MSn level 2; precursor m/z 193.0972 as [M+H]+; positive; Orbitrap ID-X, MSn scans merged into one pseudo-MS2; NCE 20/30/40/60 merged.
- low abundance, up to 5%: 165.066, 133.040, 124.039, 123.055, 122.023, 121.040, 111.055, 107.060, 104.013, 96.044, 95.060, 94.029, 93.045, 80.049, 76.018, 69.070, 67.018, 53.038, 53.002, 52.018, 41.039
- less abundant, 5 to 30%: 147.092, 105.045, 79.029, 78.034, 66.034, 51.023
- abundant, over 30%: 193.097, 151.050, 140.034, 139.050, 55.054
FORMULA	C10H12N2O2
SMILES	O=C(O)c1ccnc(NC2CCC2)c1
